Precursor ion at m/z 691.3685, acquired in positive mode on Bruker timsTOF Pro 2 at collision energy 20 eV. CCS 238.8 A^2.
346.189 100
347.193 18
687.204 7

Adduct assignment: [2M+H]+
neutral_monoisotopic_mass: 345.1801
Based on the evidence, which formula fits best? C17H23N5O3
What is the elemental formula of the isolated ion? C34H47N10O6+
